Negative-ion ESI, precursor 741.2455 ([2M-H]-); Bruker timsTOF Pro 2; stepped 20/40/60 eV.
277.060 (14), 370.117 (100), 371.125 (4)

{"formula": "C22H17N3O3"}
